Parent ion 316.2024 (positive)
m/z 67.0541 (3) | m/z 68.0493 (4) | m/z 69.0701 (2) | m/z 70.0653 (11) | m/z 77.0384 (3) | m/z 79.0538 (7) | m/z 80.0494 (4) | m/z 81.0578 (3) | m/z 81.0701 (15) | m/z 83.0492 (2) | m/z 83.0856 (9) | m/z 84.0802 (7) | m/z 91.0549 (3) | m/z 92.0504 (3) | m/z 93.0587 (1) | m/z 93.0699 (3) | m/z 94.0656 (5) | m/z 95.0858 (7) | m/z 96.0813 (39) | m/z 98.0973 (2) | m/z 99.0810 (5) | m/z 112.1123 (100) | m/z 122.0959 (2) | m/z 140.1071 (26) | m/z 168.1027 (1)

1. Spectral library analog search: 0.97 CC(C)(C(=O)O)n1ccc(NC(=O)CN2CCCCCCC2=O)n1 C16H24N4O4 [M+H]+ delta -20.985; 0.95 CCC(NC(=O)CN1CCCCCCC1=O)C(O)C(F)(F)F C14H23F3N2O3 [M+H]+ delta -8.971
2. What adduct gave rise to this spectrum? [M+H]+
3. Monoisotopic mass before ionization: 315.1947
4. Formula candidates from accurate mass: C11H25N9S (-0.8 ppm), C18H25N3O2 (+1.4 ppm), C8H23F2N9O2 (+2.7 ppm), C15H29N3O2S (-9.3 ppm); 18 CHNOPSFCl formulas within 10 ppm
5. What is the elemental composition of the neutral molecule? C18H25N3O2
6. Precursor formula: C18H26N3O2+
7. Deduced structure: O=C1CCCCCCN1CC(=O)N(Cc1cccnc1)C1CC1
8. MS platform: Bruker timsTOF Pro 2
9. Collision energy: 60 eV
10. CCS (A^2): 176.6
